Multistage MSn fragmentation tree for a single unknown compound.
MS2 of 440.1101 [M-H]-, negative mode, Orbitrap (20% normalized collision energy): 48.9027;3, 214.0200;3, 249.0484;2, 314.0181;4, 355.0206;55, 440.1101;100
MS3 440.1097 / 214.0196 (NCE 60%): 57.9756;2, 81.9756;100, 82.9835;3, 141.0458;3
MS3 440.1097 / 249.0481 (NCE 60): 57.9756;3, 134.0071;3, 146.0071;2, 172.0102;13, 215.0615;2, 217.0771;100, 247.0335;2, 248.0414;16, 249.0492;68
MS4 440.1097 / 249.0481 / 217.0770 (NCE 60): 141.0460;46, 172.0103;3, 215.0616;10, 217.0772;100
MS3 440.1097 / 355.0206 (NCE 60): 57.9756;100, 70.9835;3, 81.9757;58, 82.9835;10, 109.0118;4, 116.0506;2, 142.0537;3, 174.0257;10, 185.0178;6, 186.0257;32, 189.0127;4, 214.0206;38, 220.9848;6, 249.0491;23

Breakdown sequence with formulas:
C22H22N3O3S2-, minus C11H16NO2S gives C11H6N2OS-
C22H22N3O3S2-, minus C7H13NO3S gives C15H9N2S-, minus S gives C15H9N2-
C22H22N3O3S2-, minus C5H11N gives C17H11N2O3S2-
1. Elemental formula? C22H23N3O3S2
2. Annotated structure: O=C(CSc1nc(-c2ccccc2)[nH]c1S(=O)(=O)c1ccccc1)N1CCCCC1
